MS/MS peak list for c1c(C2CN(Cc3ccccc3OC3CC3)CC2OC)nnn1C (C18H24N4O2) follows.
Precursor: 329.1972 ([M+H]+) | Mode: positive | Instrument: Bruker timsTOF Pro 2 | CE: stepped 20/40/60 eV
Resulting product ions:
• '77.0389': 73
• '79.0545': 43
• '91.0546': 1000
• '107.0496': 331
• '117.0706': 52
• '119.0496': 36
• '119.0861': 195
• '127.0550': 40
• '128.0627': 60
• '129.0699': 60
• '131.0496': 73
• '132.0576': 191
• '147.0812': 453
• '181.1090': 48
• '223.1562': 38
• '329.1981': 959
